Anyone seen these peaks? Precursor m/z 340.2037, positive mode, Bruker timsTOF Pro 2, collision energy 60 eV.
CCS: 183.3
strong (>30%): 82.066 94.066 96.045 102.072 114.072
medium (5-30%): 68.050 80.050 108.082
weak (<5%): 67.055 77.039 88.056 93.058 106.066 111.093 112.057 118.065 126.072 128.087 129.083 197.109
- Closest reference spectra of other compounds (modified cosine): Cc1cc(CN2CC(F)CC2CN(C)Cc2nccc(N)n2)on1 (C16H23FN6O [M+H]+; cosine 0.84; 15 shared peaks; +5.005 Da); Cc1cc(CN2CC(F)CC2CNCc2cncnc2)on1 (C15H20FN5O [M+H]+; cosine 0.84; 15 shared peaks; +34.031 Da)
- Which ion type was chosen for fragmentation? [M+H]+
- What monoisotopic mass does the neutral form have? 339.1958
- Candidate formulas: C17H26FN3O3 (+1.8 ppm), C14H31Cl2N5 (+2.3 ppm), C13H22FN9O (+9.7 ppm); 28 CHNOPSFCl formulas within 10 ppm
- What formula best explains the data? C17H26FN3O3
- Assign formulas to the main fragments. 197.109 C10H14FN2O+; 128.087 C7H11FN+; 114.072 C6H9FN+; 111.093 C6H11N2+; 102.072 C5H9FN+; 96.045 C5H6NO+; 82.066 C5H8N+; 68.050 C4H6N+
- Proposed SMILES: Cc1cc(CN2CC(F)CC2CNC(=O)C(C)OCC2CC2)on1
